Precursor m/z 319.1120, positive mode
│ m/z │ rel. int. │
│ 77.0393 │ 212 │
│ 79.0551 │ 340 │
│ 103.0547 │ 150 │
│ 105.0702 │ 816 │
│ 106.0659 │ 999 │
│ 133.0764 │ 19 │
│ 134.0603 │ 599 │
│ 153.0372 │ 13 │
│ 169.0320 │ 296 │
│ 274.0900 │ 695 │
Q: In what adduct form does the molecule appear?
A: [M+H]+
Q: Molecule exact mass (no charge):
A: 318.1038
Q: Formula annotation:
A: C16H18N2O3S
Q: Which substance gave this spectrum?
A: 2-(2,4-dimethylbenzenesulfonamido)-2-phenylacetamide
Q: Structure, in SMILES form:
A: Cc1ccc(S(=O)(=O)NC(C(N)=O)c2ccccc2)c(C)c1
Q: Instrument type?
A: Bruker timsTOF Pro 2
Q: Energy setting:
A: stepped 20/40/60 eV
Q: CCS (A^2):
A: 170.0
